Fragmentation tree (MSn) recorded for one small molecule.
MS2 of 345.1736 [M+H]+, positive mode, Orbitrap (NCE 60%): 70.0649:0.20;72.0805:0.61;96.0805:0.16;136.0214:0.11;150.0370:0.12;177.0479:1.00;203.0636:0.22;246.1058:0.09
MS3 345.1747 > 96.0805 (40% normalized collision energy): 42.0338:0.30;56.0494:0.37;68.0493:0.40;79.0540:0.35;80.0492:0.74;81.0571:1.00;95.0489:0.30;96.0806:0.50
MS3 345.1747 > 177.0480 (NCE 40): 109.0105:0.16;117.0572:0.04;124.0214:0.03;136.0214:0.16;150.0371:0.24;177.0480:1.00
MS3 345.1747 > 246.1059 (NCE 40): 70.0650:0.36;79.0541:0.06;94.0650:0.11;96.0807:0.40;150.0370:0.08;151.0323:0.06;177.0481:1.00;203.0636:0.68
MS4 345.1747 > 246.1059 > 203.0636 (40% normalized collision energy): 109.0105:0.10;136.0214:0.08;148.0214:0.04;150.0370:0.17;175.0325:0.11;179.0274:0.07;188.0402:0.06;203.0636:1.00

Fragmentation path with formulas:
C18H25N4OS+ -(C12H15N3OS)-> C6H10N+
C18H25N4OS+ -(C9H16N2O)-> C9H9N2S+
C18H25N4OS+ -(C5H9NO)-> C13H16N3S+ -(C2H5N)-> C11H11N2S+
Which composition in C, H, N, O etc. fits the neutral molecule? C18H24N4OS
Write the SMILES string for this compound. CC(C)N1CCC(N2CCN(c3nc4ccccc4s3)CC2)C1=O
